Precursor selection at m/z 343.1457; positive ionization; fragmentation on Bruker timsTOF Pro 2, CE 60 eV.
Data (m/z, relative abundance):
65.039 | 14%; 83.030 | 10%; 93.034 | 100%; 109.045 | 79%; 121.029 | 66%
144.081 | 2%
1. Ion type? [M+H]+
2. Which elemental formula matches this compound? C19H19FN2O3
3. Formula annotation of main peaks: 109.045 C7H6F+; 65.039 C5H5+
4. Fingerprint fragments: 109.045 = fluorobenzyl
5. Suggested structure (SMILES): O=C(Cc1ccccc1F)N1CCN(C(=O)c2cccc(O)c2)CC1
